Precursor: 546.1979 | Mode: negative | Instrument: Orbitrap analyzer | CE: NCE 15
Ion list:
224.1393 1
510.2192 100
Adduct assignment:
[M+Cl]-
Exact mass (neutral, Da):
511.2287
Composition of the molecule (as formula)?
C23H37N5O4S2
What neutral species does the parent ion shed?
ClH (hydrogen chloride) to 510.2192
Molecule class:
Benzenoids > Benzene and substituted derivatives
Structure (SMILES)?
CCNCCS(=O)(=O)NCC1(c2ccccc2)SC(NC(=O)C(C)(C)C)=NN1C(=O)C(C)(C)C
Structure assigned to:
Litronesib
